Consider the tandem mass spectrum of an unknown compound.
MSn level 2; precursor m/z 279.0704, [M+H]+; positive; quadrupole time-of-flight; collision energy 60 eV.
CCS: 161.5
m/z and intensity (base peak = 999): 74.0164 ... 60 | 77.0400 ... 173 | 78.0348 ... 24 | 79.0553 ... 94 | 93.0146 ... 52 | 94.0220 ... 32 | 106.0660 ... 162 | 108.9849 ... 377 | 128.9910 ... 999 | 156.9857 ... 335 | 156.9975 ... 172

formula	C14H12ClFN2O
smiles	Cc1cccnc1CNC(=O)c1cc(Cl)ccc1F
